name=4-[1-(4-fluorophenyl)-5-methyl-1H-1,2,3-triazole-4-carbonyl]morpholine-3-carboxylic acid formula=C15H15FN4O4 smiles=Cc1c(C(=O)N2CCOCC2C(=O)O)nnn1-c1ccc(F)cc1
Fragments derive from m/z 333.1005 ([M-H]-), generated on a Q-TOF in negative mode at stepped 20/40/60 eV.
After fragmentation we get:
         M/Z            I
=========================
      95.030          139
     126.035          107
     146.041           98
     148.056          533
     176.062          999
     220.054          181
     289.110          385
     333.100          722
Collision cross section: 182.5
